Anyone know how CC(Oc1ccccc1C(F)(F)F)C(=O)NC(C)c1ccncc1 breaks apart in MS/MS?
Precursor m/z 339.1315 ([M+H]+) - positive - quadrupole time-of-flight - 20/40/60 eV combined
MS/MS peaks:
339.132 100 C17H18F3N2O2+
178.110 7 C10H14N2O+
121.076 38 C7H9N2+
107.073 69 C7H9N+
106.065 48 C7H8N+
94.065 3 C6H8N+
80.050 9 C5H6N+
79.042 8 C5H5N+
